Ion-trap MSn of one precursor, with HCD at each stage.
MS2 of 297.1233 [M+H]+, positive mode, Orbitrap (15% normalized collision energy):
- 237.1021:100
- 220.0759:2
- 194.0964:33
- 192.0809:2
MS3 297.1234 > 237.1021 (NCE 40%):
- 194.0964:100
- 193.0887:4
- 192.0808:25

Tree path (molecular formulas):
C17H17N2O3+ -(C2H4O2)-> C15H13N2O+
Give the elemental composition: C17H16N2O3. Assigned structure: CC(=O)OC1Cc2ccccc2N(C(N)=O)c2ccccc21. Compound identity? Eslicarbazepine acetate.
